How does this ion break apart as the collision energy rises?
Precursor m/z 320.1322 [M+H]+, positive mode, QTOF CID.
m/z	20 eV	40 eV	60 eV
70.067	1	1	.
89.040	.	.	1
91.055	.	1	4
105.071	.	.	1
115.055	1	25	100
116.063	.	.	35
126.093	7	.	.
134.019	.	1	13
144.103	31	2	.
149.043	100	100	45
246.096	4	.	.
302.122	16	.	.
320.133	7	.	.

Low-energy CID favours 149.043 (C9H9S+), whereas high-energy CID favours 115.055 (C9H7+).
1. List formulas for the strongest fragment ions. 302.122 C17H20NO2S+, 149.043 C9H9S+, 144.103 C7H14NO2+, 134.019 C8H6S+, 116.063 C9H8+, 115.055 C9H7+
2. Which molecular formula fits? C17H21NO3S
3. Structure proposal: CC(CN(C(=O)C1SCCc2ccccc21)C1CC1)C(=O)O
